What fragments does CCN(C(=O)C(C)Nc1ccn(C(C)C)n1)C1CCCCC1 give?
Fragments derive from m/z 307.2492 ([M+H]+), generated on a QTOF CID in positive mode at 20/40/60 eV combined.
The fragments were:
m/z:
110.0718 128.1437 152.1186 180.1135 307.2495
norm. int.:
76 12 100 5 14
assignment:
[C5H8N3+] [C8H18N+] [C8H14N3+] [C9H14N3O+] [C17H31N4O+]
